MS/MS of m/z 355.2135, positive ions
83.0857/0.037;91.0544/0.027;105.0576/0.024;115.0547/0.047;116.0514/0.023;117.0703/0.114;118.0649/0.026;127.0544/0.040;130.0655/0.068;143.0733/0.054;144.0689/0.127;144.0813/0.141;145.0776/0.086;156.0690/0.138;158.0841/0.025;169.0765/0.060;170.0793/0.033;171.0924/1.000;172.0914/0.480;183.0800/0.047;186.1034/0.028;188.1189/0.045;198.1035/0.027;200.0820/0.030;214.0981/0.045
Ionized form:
[M+H]+
So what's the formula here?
C20H26N4O2
Fragment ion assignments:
171.0924 C11H11N2+, 156.0690 C10H8N2+, 144.0813 C10H10N+
Proposed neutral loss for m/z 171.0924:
C9H16N2O2
Identify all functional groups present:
amide; benzene ring; imidazole
Please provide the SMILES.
CC(NC(=O)CNC(=O)C1CCCCC1)c1ccc(-n2ccnc2)cc1
Instrument:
Bruker timsTOF Pro 2
Collision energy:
60 eV
Collision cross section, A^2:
197.2
